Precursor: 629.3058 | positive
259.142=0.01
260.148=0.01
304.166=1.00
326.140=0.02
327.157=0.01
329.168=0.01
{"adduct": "[2M+Na]+", "formula": "C16H21N3O3", "groups": "amide; tertiary amine; benzene ring; morpholine", "smiles": "NC(=O)C1c2ccccc2CCN1CC(=O)N1CCOCC1", "instrument": "Bruker timsTOF Pro 2", "collision_energy": "20 eV", "ccs": "224.7"}
